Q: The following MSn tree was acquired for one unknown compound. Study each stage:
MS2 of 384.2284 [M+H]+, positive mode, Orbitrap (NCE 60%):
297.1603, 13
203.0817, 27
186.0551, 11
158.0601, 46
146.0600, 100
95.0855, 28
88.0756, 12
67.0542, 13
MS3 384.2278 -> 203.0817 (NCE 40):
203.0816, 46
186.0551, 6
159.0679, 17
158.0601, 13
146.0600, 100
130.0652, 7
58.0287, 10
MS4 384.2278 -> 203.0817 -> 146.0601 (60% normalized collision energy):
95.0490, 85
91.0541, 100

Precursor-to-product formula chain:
C22H30N3O3+ -(C11H19NO)-> C11H11N2O2+ -(C2H3NO)-> C9H8NO+
- Which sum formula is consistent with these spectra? C22H29N3O3
- Structural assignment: c1cn(CC(=O)NCC2(N3CCOCC3)CCCCC2)c2ccccc2c1=O
